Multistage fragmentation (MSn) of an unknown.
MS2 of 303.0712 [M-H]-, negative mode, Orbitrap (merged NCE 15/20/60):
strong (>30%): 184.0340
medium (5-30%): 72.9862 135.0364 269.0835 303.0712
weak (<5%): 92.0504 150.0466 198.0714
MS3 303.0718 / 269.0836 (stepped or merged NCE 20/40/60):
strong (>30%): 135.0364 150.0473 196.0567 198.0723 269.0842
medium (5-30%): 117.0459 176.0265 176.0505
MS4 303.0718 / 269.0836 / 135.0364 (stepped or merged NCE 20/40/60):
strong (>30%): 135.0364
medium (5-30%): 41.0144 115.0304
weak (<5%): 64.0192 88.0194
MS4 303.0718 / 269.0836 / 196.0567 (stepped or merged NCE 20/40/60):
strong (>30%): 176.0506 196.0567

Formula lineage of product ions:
C14H12FN4OS-, minus H2S gives C14H10FN4O-
Which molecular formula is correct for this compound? C14H13FN4OS
Resolved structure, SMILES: O=C(NNC(=S)Nc1ccc(F)cc1)Nc1ccccc1
